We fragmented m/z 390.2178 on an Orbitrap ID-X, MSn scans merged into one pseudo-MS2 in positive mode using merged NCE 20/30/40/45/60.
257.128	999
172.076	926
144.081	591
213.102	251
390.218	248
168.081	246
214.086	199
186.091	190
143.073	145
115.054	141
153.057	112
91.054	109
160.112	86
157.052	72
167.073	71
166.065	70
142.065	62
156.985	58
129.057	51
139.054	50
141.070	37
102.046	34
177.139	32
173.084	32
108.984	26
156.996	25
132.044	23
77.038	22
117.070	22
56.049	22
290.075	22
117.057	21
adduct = [M+H]+
neutral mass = 389.2103
candidate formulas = C24H27N3O2 (+0.5 ppm), C19H30F3N3S (-1.9 ppm), C21H31ClF3N (+2.1 ppm); 33 CHNOPSFCl formulas within 5 ppm
formula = C24H27N3O2
fragments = 257.128 C15H17N2O2+; 214.086 C13H12NO2+; 213.102 C13H13N2O+; 186.091 C12H12NO+; 172.076 C11H10NO+; 168.081 C12H10N+; 144.081 C10H10N+; 143.073 C10H9N+
diagnostic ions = 91.054 = benzyl/tropylium
smiles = Cc1ccc2cc(CCC(=O)NCCN3CCc4ccccc4C3)c(=O)[nH]c2c1
name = 3-(2-HYDROXY-7-METHYLQUINOLIN-3-YL)-N-[2-(1,2,3,4-TETRAHYDROISOQUINOLIN-2-YL)ETHYL]PROPANAMIDE
